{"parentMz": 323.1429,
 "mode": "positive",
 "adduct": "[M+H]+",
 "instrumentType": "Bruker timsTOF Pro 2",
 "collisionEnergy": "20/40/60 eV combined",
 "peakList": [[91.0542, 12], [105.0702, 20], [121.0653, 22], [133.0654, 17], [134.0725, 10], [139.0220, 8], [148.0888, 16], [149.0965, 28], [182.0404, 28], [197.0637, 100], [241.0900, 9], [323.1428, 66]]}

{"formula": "C16H22N2O3S", "precursor_ion": "C16H23N2O3S+", "smiles": "CC(C)(C)c1cc(S(=O)(=O)n2cnc(C)c2)ccc1OCC"}
